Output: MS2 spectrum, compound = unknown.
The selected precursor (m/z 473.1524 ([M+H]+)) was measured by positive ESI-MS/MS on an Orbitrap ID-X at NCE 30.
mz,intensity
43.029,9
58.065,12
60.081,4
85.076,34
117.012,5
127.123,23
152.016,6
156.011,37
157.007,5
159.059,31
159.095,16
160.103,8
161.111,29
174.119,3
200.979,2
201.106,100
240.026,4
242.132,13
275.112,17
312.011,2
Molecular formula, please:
C19H28N4O6S2
SMILES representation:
CC(=O)OCC1=C(C(=O)O)N2C(=O)C(NC(=O)CSC(=NC(C)C)NC(C)C)C2SC1
What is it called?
Cefathiamidine
